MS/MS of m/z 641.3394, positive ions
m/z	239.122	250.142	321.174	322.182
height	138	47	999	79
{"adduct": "[2M+H]+", "formula": "C16H21FN4O2", "instrument": "Bruker timsTOF Pro 2", "collision_energy": "20 eV"}
